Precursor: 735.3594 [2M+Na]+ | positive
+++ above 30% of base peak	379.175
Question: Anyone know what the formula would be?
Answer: C19H24N4O3
Question: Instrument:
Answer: Bruker timsTOF Pro 2
Question: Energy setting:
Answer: 40 eV
Question: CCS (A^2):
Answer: 268.5
